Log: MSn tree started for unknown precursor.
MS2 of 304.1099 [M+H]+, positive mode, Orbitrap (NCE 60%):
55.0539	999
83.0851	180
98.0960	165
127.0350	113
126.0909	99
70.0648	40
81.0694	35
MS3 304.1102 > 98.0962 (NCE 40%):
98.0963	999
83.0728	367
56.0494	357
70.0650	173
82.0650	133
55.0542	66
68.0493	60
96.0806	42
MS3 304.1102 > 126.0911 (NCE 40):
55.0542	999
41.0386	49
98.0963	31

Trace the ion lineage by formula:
C17H19ClNO2+ -(C11H7ClO2)-> C6H12N+
C17H19ClNO2+ -(C10H7ClO)-> C7H12NO+
Q: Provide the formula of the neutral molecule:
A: C17H18ClNO2
Q: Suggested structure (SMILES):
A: O=C(Oc1ccc2ccccc2c1Cl)N1CCCCCC1
Q: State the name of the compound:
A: 1-chloro-2-naphthyl 1-azepanecarboxylate
